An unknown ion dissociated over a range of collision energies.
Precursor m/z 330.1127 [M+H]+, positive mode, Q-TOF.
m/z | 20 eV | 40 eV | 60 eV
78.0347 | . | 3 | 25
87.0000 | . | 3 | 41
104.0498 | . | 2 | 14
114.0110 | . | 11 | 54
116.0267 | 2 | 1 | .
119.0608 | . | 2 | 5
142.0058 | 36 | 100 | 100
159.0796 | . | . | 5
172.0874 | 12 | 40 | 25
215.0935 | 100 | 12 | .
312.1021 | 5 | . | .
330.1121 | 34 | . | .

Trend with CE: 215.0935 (C11H11N4O+) dominant early, 142.0058 (C6H5ClNO+) dominant late.
Question: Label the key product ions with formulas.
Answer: 215.0935 C11H11N4O+, 172.0874 C10H10N3+, 142.0058 C6H5ClNO+, 114.0110 C5H5ClN+, 78.0347 C5H4N+
Question: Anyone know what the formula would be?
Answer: C16H16ClN5O
Question: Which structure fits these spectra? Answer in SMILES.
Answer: c1(C(=O)NCCc2nc(-c3ccccc3)n[nH]2)cc(Cl)cn1C
Question: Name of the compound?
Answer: 4-chloro-1-methyl-N-[2-(3-phenyl-1H-1,2,4-triazol-5-yl)ethyl]-1H-pyrrole-2-carboxamide
